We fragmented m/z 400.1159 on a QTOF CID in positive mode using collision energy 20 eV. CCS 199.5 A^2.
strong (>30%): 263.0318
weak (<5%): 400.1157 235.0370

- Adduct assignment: [M+H]+
- Molecular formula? C20H21N3O2S2
- Label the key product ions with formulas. 263.0318 C12H11N2OS2+
- Translate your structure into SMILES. COc1ccccc1CNC(=O)CSc1ncnc2sc3c(c12)CCCC3
